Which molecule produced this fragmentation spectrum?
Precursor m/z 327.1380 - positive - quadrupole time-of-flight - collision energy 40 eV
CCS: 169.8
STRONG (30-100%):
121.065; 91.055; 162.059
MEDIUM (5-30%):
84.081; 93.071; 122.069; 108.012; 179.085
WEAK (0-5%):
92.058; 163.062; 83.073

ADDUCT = [M+H]+
PRECURSOR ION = C15H23N2O4S+
FORMULA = C15H22N2O4S
RDBE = 6
GROUPS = amide, methoxy, sulfonamide, benzene ring, piperidine
SMILES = CS(=O)(=O)N1CCC(NC(=O)Cc2ccccc2OC)CC1
